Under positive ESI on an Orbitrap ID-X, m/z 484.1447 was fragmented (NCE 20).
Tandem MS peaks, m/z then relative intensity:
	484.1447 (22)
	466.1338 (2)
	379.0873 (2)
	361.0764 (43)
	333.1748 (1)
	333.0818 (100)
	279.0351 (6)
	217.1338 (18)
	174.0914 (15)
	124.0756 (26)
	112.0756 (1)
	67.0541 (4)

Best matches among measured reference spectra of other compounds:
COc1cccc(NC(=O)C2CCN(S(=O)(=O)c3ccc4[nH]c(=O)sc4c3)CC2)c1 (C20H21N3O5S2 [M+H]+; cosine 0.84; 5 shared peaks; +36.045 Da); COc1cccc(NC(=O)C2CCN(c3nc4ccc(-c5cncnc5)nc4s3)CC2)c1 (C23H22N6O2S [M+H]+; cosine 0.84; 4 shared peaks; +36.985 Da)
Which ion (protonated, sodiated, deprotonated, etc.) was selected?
[M+H]+
Suggest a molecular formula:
C23H22FN5O4S
Q: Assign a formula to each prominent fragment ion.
361.0764 C16H14FN4O3S+; 333.0818 C15H14FN4O2S+; 217.1338 C13H17N2O+; 174.0914 C11H12NO+; 124.0756 C7H10NO+
Proposed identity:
1-{5-[(4-FLUOROPHENYL)CARBAMOYL]-1,3,4-THIADIAZOLE-2-CARBONYL}-N-(4-METHOXYPHENYL)PIPERIDINE-4-CARBOXAMIDE
Structure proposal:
COc1ccc(NC(=O)C2CCN(C(=O)c3nnc(C(=O)Nc4ccc(F)cc4)s3)CC2)cc1
